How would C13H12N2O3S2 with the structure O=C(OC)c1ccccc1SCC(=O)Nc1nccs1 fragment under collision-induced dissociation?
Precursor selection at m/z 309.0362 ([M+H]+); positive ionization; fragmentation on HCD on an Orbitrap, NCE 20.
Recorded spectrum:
- intense, over 30%: 101.0167, 181.0319, 234.9996, 277.0103, 309.0365
- moderate, 5 to 30%: 113.0167, 126.9960, 167.0161, 233.0205, 249.0152, 258.9996
- faint, up to 5%: 291.0245
